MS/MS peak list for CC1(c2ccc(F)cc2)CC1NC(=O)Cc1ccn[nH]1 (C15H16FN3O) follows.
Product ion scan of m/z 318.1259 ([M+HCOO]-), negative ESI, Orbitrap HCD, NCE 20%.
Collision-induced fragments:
mass         INTENSITY    annotation
--------------------------------------
272.120      100          C15H15FN3O-
124.051      25           C5H6N3O-
44.998       15
107.025      3            C5H3N2O-
81.045       2            C4H5N2-
41.998       2            CNO-
245.109      2            C14H14FN2O-
